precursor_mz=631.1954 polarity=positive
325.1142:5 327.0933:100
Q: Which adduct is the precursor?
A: [2M+Na]+
Q: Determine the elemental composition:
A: C13H15F3N2O3
Q: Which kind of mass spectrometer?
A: Bruker timsTOF Pro 2
Q: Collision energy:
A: stepped 20/40/60 eV
Q: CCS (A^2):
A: 237.9
